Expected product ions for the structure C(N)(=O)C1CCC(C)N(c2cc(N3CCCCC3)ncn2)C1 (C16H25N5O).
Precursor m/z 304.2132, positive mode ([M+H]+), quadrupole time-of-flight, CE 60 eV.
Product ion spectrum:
# major, 30-100%
135.067 [C6H7N4+] 135.092 191.130 [C10H15N4+]
# moderate, 5-30%
123.067 [C5H7N4+] 161.083 [C8H9N4+] 179.130 [C9H15N4+] 180.114 189.114 [C10H13N4+] 203.130 [C11H15N4+] 205.145 [C11H17N4+] 217.145 [C12H17N4+]
CCS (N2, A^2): 179.1
